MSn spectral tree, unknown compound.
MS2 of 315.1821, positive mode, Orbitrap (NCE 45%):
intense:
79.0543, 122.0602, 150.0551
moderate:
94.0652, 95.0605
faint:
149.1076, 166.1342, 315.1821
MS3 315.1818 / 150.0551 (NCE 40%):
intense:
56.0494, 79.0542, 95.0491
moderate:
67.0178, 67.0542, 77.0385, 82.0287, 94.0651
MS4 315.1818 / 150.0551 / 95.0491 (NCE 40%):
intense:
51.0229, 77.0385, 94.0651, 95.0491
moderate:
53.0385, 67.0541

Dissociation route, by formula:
C17H23N4O2+, minus C9H15N3 gives C8H8NO2+, minus C2HNO gives C6H7O+
ADDUCT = [M+H]+
FORMULA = C17H22N4O2
SMILES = c1c(C(=O)N2CCC(Cc3cnn(C)c3)C2)cc(CC)[nH]c1=O
